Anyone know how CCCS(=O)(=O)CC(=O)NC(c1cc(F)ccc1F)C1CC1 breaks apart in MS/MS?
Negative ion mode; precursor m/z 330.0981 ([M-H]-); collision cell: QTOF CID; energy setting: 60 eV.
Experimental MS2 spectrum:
63.9622; 0.46 / 77.9778; 0.13 / 78.9861; 1.00
